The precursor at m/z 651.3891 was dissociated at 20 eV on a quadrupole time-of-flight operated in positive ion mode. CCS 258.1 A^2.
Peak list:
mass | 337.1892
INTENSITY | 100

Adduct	[2M+Na]+
Formula	C19H26N2O2
Fragments	337.1892 C19H26N2NaO2+
